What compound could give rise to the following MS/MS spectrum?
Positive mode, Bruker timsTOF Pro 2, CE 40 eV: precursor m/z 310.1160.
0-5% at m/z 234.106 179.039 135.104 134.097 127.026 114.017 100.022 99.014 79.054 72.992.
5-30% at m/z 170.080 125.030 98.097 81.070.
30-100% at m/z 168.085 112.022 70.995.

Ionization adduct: [M+H]+
Predicted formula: C13H19N5S2
Functional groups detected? thioether; thiazole; pyrimidine
Proposed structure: CC(C)CCc1nc(CSc2nc(N)cc(N)n2)cs1
